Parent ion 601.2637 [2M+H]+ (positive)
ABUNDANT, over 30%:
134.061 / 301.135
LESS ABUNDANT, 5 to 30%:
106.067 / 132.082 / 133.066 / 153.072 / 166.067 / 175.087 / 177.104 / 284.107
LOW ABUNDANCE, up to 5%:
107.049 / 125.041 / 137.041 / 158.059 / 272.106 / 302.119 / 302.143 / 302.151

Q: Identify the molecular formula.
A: C17H17FN2O2
Q: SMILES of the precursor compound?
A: O1CCN(Cc2cccc(C(N)=O)c2)Cc2c(F)cccc21
Q: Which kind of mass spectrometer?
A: Bruker timsTOF Pro 2
Q: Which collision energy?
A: 60 eV
Q: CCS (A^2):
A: 228.1
